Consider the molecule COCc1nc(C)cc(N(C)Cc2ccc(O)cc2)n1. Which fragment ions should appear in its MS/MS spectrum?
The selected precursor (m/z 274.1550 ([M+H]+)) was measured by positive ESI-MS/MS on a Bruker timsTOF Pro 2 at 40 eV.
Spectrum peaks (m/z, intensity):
Big peaks [30-100%]: 107.050 [C7H7O+] / 136.087 [C7H10N3+]
Mid-size peaks [5-30%]: 77.039 [C6H5+] / 95.061 [C5H7N2+] / 109.077 [C6H9N2+] / 168.114 [C8H14N3O+]
Small peaks [0-5%]: 79.055 [C6H7+] / 81.046 / 121.064 [C8H9O+]
